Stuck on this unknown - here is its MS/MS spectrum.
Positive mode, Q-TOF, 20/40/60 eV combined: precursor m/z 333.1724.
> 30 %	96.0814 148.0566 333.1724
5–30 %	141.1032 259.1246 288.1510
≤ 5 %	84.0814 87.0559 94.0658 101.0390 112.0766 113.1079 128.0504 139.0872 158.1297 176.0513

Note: [M+H]+ assumed; M = 333.1724 - 1.0073 = 332.1651 Da.
Accurate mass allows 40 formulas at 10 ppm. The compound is C17H21FN4O2 (+0.8 ppm, 9 rings plus double bonds).
Key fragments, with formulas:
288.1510 C16H19FN3O+, loss of formamide (or NH3 + CO) (CH3NO)
259.1246 C15H16FN2O+, loss of C2H6N2O
158.1297 C7H16N3O+, loss of C10H6FNO
148.0566 C9H7FN+, loss of C8H15N3O2
141.1032 C7H13N2O+, loss of C10H9FN2O
96.0814 C6H10N+, loss of C11H12FN3O2
These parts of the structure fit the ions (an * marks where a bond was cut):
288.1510 *CN1CCCC(NC(=O)Cc2c[nH]c3cc(F)ccc23)C1
259.1246 *CCCC(C*)NC(=O)Cc1c[nH]c2cc(F)ccc12
158.1297 *NC1CCCN(CC(N)=O)C1
148.0566 *Cc1c[nH]c2cc(F)ccc12
We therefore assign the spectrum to [nH]1cc(CC(=O)NC2CCCN(CC(N)=O)C2)c2ccc(F)cc12, a compound of formula C17H21FN4O2.
